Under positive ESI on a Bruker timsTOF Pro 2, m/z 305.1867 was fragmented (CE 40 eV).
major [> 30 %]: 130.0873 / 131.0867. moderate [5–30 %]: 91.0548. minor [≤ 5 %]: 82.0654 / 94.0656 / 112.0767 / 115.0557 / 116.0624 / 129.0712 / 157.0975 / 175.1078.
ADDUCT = [M+H]+
FORMULA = C17H24N2O3
SMILES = O=C(CN1CC(O)CC1CO)NC1CCCc2ccccc21
